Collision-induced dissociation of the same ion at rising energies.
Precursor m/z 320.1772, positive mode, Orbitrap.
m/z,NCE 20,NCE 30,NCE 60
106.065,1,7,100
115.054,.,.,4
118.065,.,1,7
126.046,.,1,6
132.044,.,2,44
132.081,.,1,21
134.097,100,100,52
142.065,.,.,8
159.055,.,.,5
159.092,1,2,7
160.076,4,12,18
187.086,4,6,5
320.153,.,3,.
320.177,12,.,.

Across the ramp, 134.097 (C9H12N+) is the base peak at the low end and 106.065 (C7H8N+) at the high end.
{"adduct": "[M+H]+", "formula": "C20H21N3O", "smiles": "CCn1cc(NC(=O)N2CCCc3ccccc32)c2ccccc21"}
